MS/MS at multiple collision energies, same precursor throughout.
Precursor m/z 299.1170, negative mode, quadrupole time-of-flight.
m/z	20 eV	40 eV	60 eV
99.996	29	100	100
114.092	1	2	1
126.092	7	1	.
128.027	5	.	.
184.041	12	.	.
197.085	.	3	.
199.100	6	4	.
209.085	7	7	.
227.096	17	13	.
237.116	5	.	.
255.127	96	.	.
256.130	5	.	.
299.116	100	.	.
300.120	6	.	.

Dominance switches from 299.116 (C14H20ClN2O3-) to 99.996 (C4H3ClN-) across the collision energy range.
1. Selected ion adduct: [M-H]-
2. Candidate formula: C14H21ClN2O3
3. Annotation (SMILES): CCn1cc(Cl)cc1C(=O)N(CC(=O)O)CC(C)(C)C
4. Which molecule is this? 2-[1-(4-chloro-1-ethyl-1H-pyrrol-2-yl)-N-(2,2-dimethylpropyl)formamido]acetic acid
